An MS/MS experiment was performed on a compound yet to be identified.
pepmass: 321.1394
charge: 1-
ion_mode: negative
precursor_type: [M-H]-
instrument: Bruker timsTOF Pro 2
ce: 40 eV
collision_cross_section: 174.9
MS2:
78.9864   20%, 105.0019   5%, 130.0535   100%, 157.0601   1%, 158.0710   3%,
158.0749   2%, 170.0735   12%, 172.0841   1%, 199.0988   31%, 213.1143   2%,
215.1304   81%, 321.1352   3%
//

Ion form [M-H]-; neutral M computed as 321.1394 + 1.0073 = 322.1467.
Got 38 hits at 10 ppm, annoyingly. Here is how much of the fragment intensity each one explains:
C15H22N4O2S +1.0 ppm, 99%
C10H17F3N8O -3.3 ppm, 91%
C16H23N2O3P +6.4 ppm, 90%
C17H20F2N2O2 -8.1 ppm, 91%
Fragment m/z 78.9864 (CH3O2S-) is derivable from C15H22N4O2S only; C10H17F3N8O lacks the atoms for it.
Most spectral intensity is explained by C15H22N4O2S; it sits at +1.0 ppm with RDBE 7.
Reading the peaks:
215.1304 C12H15N4-, loss of C3H6O2S
199.0988 C11H11N4-, loss of C4H10O2S
170.0735 C10H8N3-, loss of C5H13NO2S
130.0535 C8H6N2-, loss of C7H15N2O2S
105.0019 C3H5O2S-, loss of C12H16N4
78.9864 CH3O2S-, loss of C14H18N4
Annotation: CS(=O)(=O)CCN1CCN(Cc2ccc3cn[nH]c3c2)CC1, C15H22N4O2S
